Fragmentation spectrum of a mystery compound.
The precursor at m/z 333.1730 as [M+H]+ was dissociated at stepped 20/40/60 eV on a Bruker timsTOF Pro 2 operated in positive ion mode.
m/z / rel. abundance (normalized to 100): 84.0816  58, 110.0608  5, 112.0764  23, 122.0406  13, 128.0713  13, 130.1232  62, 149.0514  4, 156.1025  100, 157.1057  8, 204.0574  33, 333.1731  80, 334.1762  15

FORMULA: C17H21FN4O2
SMILES: N(C(=O)N1CCC(COCC)C1)c1cnn(-c2ccccc2F)c1
